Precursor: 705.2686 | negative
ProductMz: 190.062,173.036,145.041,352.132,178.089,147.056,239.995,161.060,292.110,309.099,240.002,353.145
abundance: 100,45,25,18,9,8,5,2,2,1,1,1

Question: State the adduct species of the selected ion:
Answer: [2M-H]-
Question: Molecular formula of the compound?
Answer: C19H19N3O4
Question: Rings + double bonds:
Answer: 12
Question: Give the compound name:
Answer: 3-(4-methylphenyl)-3-[2-(2-oxo-2,3-dihydro-1H-1,3-benzodiazol-1-yl)acetamido]propanoic acid
Question: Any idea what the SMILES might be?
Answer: Cc1ccc(C(CC(=O)O)NC(=O)Cn2c(=O)[nH]c3ccccc32)cc1
Question: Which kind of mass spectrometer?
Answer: Bruker timsTOF Pro 2
Question: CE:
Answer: 60 eV
Question: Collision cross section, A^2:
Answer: 244.3
